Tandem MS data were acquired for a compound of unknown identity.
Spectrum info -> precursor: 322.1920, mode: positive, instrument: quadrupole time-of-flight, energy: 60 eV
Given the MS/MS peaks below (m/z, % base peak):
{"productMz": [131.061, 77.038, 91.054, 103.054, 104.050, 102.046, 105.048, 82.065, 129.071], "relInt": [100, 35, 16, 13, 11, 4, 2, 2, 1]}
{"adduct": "[M+H]+", "formula": "C20H23N3O", "smiles": "OCC1(c2ccccc2)CCCN(Cc2ccc3cn[nH]c3c2)C1", "name": "{1-[(1H-indazol-6-yl)methyl]-3-phenylpiperidin-3-yl}methanol"}
